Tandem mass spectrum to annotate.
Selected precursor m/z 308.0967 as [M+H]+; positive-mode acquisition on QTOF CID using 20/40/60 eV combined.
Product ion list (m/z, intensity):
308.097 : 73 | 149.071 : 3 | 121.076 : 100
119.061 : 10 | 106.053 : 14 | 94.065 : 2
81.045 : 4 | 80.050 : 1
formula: C15H15ClFN3O
smiles: CN(C(=O)C1CCn2ccnc2C1)c1ccc(F)c(Cl)c1
